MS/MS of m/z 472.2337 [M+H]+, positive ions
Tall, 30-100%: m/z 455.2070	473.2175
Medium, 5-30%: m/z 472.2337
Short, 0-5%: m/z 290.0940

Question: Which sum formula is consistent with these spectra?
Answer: C27H29N5O3
Question: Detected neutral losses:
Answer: H3N (ammonia) to 455.2070
Question: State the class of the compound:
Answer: Diphenylethers
Question: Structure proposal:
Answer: C=CC(=O)N1CCC(C2CCNc3c(C(N)=O)c(-c4ccc(Oc5ccccc5)cc4)nn32)CC1
Question: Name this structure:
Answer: Zanubrutinib
Question: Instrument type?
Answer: Orbitrap ID-X
Question: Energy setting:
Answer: NCE 20
